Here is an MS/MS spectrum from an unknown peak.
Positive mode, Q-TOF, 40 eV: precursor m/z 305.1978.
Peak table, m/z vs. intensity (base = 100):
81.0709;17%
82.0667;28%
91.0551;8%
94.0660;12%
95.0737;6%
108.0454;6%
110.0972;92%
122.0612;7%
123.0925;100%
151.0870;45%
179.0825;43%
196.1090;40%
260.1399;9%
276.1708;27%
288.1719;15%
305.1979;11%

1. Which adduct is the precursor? [M+H]+
2. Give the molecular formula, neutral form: C16H24N4O2
3. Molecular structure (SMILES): O=C(NC1CCNC12CCC2)c1cnc(C2CCNCC2)o1
